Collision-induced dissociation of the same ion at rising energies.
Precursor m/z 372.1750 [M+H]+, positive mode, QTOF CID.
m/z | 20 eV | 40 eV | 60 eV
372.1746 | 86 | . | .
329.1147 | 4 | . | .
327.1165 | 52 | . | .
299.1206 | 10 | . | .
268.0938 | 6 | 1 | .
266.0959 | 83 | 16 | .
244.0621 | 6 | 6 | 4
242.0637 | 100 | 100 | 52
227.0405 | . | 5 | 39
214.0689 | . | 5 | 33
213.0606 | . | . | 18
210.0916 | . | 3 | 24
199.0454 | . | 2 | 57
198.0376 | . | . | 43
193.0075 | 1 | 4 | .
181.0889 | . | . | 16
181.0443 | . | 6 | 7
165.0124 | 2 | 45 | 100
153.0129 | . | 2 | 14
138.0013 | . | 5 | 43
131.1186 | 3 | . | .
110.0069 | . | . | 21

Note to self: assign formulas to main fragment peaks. 327.1165 C18H19N2O2S+; 266.0959 C12H16N3O2S+; 242.0637 C14H12NOS+; 227.0405 C13H9NOS+; 214.0689 C13H12NS+; 213.0606 C13H11NS+; 199.0454 C12H9NS+; 198.0376 C12H8NS+
Best-fit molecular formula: C20H25N3O2S
Identify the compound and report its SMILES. C(C(=O)NCC)N(CC)C(=O)c1cccnc1Sc1ccc(C)cc1C
Name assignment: 2-(1-{2-[(2,4-dimethylphenyl)sulfanyl]pyridin-3-yl}-N-ethylformamido)-N-ethylacetamide
